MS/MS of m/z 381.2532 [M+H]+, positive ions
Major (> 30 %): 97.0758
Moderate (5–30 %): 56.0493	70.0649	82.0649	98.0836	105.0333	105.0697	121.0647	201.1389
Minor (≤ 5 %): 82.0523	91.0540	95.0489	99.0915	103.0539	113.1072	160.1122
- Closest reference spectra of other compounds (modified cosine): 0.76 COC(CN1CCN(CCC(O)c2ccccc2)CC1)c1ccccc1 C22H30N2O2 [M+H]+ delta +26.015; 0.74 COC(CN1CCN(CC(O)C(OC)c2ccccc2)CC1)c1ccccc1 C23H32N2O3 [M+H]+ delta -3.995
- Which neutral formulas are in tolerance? C24H32N2O2 (-1.2 ppm), C17H37FN4S2 (+4.1 ppm), C21H33FN2O3 (-4.2 ppm); 15 CHNOPSFCl formulas within 5 ppm
- Which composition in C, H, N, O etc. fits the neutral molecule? C24H32N2O2
- Peak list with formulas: 105.0697 C8H9+, 105.0333 C7H5O+, 97.0758 C5H9N2+
- Neutral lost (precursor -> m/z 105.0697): C16H24N2O2
- Structural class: Organic oxygen compounds > Organooxygen compounds > Carbonyl compounds
- What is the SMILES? CCOC(CN1CCN(CC(C)C(=O)c2ccccc2)CC1)c1ccccc1
- Compound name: Eprazinone
- Instrument: Orbitrap ID-X
- CE: NCE 60
